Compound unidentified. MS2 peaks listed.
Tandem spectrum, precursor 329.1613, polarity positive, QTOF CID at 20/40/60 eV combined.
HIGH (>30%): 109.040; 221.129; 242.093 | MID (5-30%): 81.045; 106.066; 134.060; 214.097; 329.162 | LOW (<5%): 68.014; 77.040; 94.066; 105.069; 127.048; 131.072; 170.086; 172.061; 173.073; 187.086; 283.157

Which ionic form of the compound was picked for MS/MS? [M+H]+
Which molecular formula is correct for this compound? C17H20N4O3
What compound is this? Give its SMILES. Cc1ccc(NC(=O)c2nc[nH]c2C)cc1C(=O)N1CCOCC1
Give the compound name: 5-methyl-N-[4-methyl-3-(morpholine-4-carbonyl)phenyl]-1H-imidazole-4-carboxamide
